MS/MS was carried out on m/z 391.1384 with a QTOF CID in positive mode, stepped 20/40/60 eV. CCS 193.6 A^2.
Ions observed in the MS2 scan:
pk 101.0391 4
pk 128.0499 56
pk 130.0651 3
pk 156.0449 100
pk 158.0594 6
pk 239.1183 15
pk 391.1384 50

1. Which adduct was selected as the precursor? [M+H]+
2. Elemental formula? C19H17F3N4O2
3. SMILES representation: O=C(c1cnc2ccccc2c1)N1CCCCC1c1nnc(CC(F)(F)F)o1
